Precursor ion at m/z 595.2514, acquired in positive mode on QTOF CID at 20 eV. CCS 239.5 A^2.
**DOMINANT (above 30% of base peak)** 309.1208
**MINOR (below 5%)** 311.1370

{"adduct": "[2M+Na]+", "formula": "C16H18N2O3", "fragments": "309.1208 C16H18N2NaO3+"}
